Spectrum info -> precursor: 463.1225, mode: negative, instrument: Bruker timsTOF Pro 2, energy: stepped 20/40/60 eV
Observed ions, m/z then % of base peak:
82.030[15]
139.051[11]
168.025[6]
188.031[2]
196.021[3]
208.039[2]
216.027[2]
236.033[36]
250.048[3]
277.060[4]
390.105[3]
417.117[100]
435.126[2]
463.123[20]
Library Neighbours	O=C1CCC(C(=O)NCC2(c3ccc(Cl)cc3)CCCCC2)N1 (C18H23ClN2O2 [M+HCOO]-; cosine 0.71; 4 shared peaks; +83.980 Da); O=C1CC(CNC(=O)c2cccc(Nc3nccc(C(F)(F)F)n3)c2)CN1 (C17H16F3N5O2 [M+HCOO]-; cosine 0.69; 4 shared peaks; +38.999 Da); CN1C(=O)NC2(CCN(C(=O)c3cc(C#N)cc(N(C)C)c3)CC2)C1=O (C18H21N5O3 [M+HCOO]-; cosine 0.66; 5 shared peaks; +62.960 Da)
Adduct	[M+HCOO]-
Formula	C20H17F3N4O3
Fragments	417.117 C20H16F3N4O3-, 390.105 C19H15F3N3O3-, 277.060 C14H8F3N2O-, 139.051 C6H7N2O2-, 82.030 C4H4NO-
Neutral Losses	CH2O2 (formic acid from the adduct) to 417.117
Smiles	C(N)(=O)CC1CN(C(=O)c2cc(-c3cccc(C(F)(F)F)c3)nc3onc(C)c23)C1
